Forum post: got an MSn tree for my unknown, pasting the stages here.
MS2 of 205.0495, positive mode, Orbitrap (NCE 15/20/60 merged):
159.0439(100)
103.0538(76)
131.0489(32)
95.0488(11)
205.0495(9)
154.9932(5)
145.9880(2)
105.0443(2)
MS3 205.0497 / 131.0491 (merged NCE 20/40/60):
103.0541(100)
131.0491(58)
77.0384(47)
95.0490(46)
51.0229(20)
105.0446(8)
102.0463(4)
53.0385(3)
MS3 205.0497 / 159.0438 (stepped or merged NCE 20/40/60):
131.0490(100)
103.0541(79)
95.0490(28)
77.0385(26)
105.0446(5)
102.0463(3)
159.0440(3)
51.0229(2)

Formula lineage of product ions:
C11H9O4+, minus C2H2O3 gives C9H7O+
C11H9O4+, minus CH2O2 gives C10H7O2+
{"adduct": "[M+H]+", "formula": "C11H8O4", "smiles": "O=C(O)Cc1cc2ccccc2c(=O)o1"}
